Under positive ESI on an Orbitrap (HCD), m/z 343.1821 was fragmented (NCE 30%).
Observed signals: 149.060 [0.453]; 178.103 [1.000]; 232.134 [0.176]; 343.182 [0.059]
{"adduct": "[M+H]+", "formula": "C20H23FN2O2", "groups": "amide; methoxy; aniline nitrogen; benzene ring; piperidine; aryl fluoride", "smiles": "COCc1ccc(C(=O)NC2CCCN(c3ccccc3F)C2)cc1"}
